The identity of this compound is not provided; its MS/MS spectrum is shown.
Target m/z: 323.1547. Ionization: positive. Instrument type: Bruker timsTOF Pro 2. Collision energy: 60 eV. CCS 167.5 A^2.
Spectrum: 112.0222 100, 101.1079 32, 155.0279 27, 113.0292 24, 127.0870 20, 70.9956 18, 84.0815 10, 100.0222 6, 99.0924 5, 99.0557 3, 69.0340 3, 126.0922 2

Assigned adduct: [M+H]+. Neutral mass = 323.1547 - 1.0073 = 322.1474 Da.
How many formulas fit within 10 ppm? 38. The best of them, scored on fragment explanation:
C12H23FN4O3S -0.2 ppm, 90%
C13H27N2O3PS -1.8 ppm, 90%
C15H22N4O2S +3.3 ppm, 90%
C12H26N4O2S2 -7.1 ppm, 79%
Rather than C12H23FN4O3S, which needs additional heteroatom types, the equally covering C15H22N4O2S is selected (+3.3 ppm, RDBE 7).
Interpretation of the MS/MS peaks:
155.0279 C6H7N2OS+, loss of C9H16N2O
127.0870 C6H11N2O+, loss of C9H12N2OS
112.0222 C5H6NS+, loss of C10H17N3O2
101.1079 C5H13N2+, loss of C10H10N2O2S
100.0222 C4H6NS+, loss of C11H17N3O2
99.0924 C5H11N2+, loss of C10H12N2O2S
84.0815 C5H10N+, loss of C10H13N3O2S
Annotation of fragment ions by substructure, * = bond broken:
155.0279 *C(=O)NCc1cnc(C)s1
112.0222 *Cc1cnc(C)s1
101.1079 *N1CCCN(*)CC1
100.0222 *c1cnc(C)s1
Assigned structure Cc1ncc(CNC(=O)N2CCCN(C(=O)C3CC3)CC2)s1; molecular formula C15H22N4O2S.
